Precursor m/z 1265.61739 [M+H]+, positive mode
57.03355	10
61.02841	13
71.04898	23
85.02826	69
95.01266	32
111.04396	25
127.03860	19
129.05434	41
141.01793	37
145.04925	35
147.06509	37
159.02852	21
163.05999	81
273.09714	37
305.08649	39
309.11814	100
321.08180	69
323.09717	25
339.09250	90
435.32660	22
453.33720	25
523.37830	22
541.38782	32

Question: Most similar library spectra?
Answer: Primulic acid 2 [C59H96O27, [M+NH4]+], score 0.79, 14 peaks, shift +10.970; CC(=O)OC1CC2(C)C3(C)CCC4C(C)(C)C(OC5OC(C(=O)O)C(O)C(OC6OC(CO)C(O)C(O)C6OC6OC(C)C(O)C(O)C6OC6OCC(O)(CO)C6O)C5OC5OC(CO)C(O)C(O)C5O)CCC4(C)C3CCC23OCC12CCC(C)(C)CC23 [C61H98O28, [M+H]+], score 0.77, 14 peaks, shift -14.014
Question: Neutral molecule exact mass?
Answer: 1264.6088
Question: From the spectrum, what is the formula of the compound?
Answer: C60H96O28
Question: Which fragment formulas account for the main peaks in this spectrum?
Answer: 339.09250 C12H19O11+, 309.11814 C12H21O9+, 163.05999 C6H11O5+
Question: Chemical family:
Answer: Prenol lipids / Terpene glycosides
Question: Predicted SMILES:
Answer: CC(=O)OC1C(OC(=O)C(C)C)C2(CO)C(CC1(C)C)C1=CCC3C4(C)CCC(OC5OC(C)C(OC6OC(C(=O)O)C(O)C(OC7OC(CO)C(O)C(O)C7OC7OC(CO)C(O)C(O)C7O)C6O)C(O)C5O)C(C)(C)C4CCC3(C)C1(C)C(O)C2O
Question: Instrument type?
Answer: Orbitrap ID-X, MSn scans merged into one pseudo-MS2
Question: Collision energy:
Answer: merged NCE 15/20/40/60
